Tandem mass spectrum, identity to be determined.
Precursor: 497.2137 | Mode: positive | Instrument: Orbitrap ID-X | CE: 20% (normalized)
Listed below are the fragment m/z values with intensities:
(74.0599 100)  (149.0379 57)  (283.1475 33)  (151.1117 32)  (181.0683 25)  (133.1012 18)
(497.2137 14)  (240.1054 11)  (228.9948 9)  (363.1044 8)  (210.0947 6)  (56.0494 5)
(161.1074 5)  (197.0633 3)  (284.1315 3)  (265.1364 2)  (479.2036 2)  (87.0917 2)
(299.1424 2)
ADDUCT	[M+H]+
FORMULA	C24H36N2O5S2
SMILES	Cc1cc(C)c(C)c(S(=O)(=O)NCCN(CCO)S(=O)(=O)c2c(C)c(C)cc(C)c2C)c1C
